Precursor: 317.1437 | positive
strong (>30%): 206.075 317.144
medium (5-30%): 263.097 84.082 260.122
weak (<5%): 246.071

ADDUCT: [M+H]+
CANDIDATE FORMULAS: C16H26ClO2P (+1.7 ppm), C16H20N4OS (+2.0 ppm), C13H18F6N2 (-3.1 ppm), C13H18F2N4O3 (+5.5 ppm); 43 CHNOPSFCl formulas within 10 ppm
FORMULA: C16H20N4OS
SMILES: Cc1ccc(Cc2nnc(NC(=O)CNCC3CC3)s2)cc1
INSTRUMENT: Bruker timsTOF Pro 2
COLLISION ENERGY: 20 eV
CCS: 185.7
